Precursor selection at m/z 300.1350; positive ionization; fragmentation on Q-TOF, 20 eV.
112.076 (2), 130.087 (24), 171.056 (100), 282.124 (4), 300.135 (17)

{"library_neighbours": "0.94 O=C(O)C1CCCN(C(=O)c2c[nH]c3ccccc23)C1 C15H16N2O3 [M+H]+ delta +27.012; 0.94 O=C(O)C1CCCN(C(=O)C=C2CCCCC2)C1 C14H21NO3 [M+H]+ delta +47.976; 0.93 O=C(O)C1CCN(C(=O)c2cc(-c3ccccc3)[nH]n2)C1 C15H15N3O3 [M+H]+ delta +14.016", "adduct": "[M+H]+", "neutral_mass": "299.1270", "candidate_formulas": "C9H23ClN5O2P (-0.2 ppm), C16H17N3O3 (+2.4 ppm), C14H22NO4P (-3.1 ppm), C10H18N7O2P (+5.9 ppm); 31 CHNOPSFCl formulas within 10 ppm", "formula": "C16H17N3O3", "neutral_losses": "H2O (water) to 282.124", "name": "1-(3-phenyl-1H-pyrazole-4-carbonyl)piperidine-3-carboxylic acid", "smiles": "O=C(O)C1CCCN(C(=O)c2c[nH]nc2-c2ccccc2)C1"}
